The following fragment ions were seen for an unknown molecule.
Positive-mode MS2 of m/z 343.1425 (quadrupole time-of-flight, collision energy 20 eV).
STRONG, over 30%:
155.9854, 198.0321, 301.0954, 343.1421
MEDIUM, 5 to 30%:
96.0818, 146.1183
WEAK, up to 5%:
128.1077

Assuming [M+H]+, what neutral mass results? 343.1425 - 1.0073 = 342.1352 Da.
Mass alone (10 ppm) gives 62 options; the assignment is C16H23ClN2O4, error +1.7 ppm, RDBE 6.
Subformula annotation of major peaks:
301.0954 C13H18ClN2O4+, loss of propene (C3H6)
198.0321 C9H9ClNO2+, loss of C7H15NO2
155.9854 C6H3ClNO2+, loss of C10H21NO2
146.1183 C7H16NO2+, loss of C9H8ClNO2
128.1077 C7H14NO+, loss of C9H10ClNO3
96.0818 C6H10N+, loss of C10H14ClNO4
Bond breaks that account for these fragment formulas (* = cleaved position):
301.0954 *Oc1ncc(C(=O)N2CCC(CO)(COC)C2)cc1Cl
198.0321 *C(=O)c1cnc(OC(C)C)c(Cl)c1
155.9854 *Oc1ncc(C(*)=O)cc1Cl
146.1183 *N1CCC(CO)(COC)C1
ID: COCC1(CO)CCN(C(=O)c2cnc(OC(C)C)c(Cl)c2)C1  FORMULA: C16H23ClN2O4
